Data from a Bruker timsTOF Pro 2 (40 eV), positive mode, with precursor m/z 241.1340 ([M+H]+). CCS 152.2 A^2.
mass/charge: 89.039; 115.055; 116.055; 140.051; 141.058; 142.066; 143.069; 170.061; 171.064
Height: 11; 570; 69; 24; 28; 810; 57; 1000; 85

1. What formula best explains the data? C15H16N2O
2. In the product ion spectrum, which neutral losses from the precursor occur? C4H9N (pyrrolidine) to 170.061
3. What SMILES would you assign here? Cc1ccc2cccc(C(=O)N3CCCC3)c2n1
